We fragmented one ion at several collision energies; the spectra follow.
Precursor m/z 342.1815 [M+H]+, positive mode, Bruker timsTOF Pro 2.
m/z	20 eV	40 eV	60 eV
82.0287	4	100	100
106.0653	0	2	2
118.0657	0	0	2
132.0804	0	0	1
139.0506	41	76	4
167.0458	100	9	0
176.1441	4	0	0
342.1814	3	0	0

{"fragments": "167.0458 C7H7N2O3+; 139.0506 C6H7N2O2+", "formula": "C19H23N3O3", "smiles": "CC(C)C1CCc2ccccc2N1C(=O)Cn1ccc(=O)n(C)c1=O"}
